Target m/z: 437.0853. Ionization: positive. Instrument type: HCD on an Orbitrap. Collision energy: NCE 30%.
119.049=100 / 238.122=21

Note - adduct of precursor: [M+H]+
Monoisotopic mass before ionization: 436.0786
Suggest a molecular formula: C23H21BrN2O2
Precursor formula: C23H22BrN2O2+
Annotate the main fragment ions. 238.122 C16H16NO+, 119.049 C8H7O+
Please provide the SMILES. c1cc(Br)ccc1NC(=O)C(Cc1ccccc1)NC(=O)c1ccc(C)cc1
